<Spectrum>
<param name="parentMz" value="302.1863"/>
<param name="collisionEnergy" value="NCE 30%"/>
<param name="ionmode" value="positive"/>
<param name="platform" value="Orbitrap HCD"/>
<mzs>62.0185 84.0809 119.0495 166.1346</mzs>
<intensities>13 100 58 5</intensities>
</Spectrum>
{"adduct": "[M+H]+", "formula": "C17H23N3O2", "class": "Toluenes", "groups": "amide, tertiary amine, benzene ring, pyrrolidine", "smiles": "Cc1ccc(C(=O)N2CCN(C(=O)CN3CCCC3)C2)cc1"}
